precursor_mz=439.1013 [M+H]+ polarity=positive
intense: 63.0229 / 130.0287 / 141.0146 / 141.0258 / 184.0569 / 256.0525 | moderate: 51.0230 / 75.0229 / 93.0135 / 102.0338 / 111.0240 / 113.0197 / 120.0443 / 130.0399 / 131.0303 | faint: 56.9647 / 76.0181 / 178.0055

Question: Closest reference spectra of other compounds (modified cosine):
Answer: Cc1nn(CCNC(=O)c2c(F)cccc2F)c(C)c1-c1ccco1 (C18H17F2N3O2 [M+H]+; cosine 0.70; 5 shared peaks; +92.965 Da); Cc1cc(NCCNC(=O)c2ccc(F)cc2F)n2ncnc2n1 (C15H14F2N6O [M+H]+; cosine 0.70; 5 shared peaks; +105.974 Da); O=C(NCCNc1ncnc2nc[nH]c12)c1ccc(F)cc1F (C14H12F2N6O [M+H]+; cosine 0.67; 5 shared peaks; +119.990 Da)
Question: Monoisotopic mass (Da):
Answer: 438.0947
Question: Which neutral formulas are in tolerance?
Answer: C19H18Cl2F2N6 (+0.5 ppm), C21H24Cl2N2O2S (+1.1 ppm), C24H17ClF2N2O2 (-1.5 ppm), C13H22ClF3N4O5S (-2.6 ppm), C15H24ClF4N2O2PS (+4.4 ppm); 158 CHNOPSFCl formulas within 5 ppm
Question: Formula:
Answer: C24H17ClF2N2O2
Question: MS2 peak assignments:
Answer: 256.0525 C15H11ClNO+; 184.0569 C9H8F2NO+; 141.0146 C7H3F2O+; 130.0287 C8H4NO+; 120.0443 C7H6NO+; 102.0338 C7H4N+; 93.0135 C6H2F+; 75.0229 C6H3+
Question: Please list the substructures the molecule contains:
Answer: amide, lactam, benzene ring, aryl fluoride, aryl chloride
Question: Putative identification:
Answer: (R)-VU 6008667
Question: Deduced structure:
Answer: Cc1cc(C23c4ccccc4C(=O)N2CCN3C(=O)c2ccc(F)c(F)c2)ccc1Cl
Question: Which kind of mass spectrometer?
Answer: Orbitrap ID-X, MSn scans merged into one pseudo-MS2
Question: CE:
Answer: merged NCE 20/30/40/60
